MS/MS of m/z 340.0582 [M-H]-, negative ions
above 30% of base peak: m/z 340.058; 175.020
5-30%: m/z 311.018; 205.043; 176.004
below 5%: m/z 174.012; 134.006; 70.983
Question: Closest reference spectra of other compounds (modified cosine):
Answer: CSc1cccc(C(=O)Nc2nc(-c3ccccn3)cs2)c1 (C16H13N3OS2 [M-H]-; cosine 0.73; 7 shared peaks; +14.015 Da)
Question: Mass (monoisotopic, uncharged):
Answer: 341.0657
Question: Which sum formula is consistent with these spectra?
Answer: C17H15N3OS2
Question: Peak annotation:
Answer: 311.018 C15H9N3OS2-, 205.043 C10H9N2OS-, 174.012 C8H4N3S-
Question: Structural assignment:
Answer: S(CC)c1ccc(C(=O)Nc2nc(-c3cccnc3)cs2)cc1
Question: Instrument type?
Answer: Orbitrap ID-X
Question: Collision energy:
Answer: merged NCE 20/45/60
